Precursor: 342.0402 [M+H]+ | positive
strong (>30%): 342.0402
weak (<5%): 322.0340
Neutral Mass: 341.0333
Candidate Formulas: C11H9F2N7S2 (+0.1 ppm), C15H10F3NO3S (-1.2 ppm), C17H8FNO6 (-1.9 ppm), C10H13F2N3O4S2 (+4.0 ppm); 54 CHNOPSFCl formulas within 5 ppm
Formula: C15H10F3NO3S
Smiles: Cc1nc(-c2c(C(F)(F)F)oc3cc(O)cc(C)c3c2=O)cs1
Instrument: Orbitrap ID-X
Collision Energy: 20% (normalized)
